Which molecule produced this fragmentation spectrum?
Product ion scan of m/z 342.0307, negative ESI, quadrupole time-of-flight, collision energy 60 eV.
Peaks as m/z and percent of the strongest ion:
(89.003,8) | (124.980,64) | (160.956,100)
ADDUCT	[M-H]-
FORMULA	C15H15Cl2NO4
SMILES	O=C(O)C1(C(=O)N2CCC(Oc3ccc(Cl)c(Cl)c3)C2)CC1
NAME	1-[3-(3,4-dichlorophenoxy)pyrrolidine-1-carbonyl]cyclopropane-1-carboxylic acid
